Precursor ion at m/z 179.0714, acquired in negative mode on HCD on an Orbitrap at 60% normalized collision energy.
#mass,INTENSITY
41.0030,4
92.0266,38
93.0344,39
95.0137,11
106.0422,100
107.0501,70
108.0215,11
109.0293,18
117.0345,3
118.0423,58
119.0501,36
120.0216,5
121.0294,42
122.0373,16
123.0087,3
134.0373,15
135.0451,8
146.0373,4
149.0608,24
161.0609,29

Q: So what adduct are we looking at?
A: [M-H]-
Q: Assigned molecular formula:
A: C10H12O3
Q: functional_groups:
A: ketone; phenol; alcohol; benzene ring
Q: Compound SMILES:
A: CC(=O)c1ccc(O)c(CCO)c1
